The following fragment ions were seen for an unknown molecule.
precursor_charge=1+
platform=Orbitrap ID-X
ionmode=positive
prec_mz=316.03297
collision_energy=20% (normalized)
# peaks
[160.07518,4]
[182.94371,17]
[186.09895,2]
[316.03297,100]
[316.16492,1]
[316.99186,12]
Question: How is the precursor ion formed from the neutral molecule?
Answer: [M+H]+
Question: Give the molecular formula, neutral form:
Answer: C16H14BrNO
Question: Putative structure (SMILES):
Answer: O=C(c1ccccc1Br)N1CCCc2ccccc21
